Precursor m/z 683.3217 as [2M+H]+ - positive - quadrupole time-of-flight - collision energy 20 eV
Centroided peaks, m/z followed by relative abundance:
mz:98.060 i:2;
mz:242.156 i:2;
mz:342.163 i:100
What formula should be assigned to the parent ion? C38H47N6O2S2+
Can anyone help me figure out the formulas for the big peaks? 342.163 C19H24N3OS+
Looking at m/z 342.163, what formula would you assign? C19H24N3OS+
Give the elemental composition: C19H23N3OS
Which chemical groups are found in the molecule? amide, benzene ring, pyrrolidine
In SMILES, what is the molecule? Cc1nnsc1C(=O)N1CCCC1CC1CCCc2ccccc21
